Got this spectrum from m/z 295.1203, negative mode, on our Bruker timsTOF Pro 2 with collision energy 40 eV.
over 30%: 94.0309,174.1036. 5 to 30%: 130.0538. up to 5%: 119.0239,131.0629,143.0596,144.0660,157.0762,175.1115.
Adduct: [M-H]-
Neutral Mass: 296.1273
Formula: C16H16N4O2
Fragments: 174.1036 C10H12N3-; 130.0538 C8H6N2-; 94.0309 C5H4NO-
Smiles: O=C(NCCCc1nc2ccccc2[nH]1)c1ccc(O)nc1
